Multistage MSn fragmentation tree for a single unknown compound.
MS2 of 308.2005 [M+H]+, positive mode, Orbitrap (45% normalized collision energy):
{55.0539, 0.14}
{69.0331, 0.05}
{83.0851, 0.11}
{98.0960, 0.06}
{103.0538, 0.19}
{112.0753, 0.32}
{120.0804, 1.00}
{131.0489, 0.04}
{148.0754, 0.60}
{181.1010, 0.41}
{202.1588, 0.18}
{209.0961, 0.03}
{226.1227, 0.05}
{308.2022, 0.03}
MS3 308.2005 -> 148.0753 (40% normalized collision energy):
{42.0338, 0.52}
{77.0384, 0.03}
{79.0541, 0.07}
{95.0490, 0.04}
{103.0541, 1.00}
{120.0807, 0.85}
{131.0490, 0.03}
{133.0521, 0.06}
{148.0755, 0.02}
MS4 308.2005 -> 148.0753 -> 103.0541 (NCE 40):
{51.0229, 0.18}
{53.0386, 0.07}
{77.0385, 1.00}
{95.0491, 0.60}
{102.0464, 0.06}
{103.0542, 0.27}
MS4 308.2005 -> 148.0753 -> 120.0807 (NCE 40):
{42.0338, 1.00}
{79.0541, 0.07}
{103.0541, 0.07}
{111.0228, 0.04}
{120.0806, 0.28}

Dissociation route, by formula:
C21H26NO+ -(C12H16)-> C9H10NO+ -(CH3NO)-> C8H7+
C21H26NO+ -(C12H16)-> C9H10NO+ -(CO)-> C8H10N+
FORMULA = C21H25NO
SMILES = C1(NC(=O)C(C)(c2ccccc2)c2ccccc2)CCCCC1
